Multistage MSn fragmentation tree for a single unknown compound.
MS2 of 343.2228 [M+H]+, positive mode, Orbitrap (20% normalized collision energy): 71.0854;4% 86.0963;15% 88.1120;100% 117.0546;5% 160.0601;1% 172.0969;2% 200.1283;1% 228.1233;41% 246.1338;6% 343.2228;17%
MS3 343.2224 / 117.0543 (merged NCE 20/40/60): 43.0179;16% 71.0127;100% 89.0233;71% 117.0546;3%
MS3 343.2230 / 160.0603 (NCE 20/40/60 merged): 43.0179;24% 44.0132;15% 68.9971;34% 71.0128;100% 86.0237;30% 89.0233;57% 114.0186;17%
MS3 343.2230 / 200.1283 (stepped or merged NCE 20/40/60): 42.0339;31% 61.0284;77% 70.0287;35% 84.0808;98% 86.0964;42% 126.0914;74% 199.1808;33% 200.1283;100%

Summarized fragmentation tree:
C17H31N2O5+, minus C12H22N2O2 gives C5H9O3+
C17H31N2O5+, minus C11H21NO gives C6H10NO4+
C17H31N2O5+, minus C7H13NO2 gives C10H18NO3+
Formula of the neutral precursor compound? C17H30N2O5. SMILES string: CCOC(=O)C1OC1C(=O)NC(CC(C)C)C(=O)NCCC(C)C. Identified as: Aloxistatin.
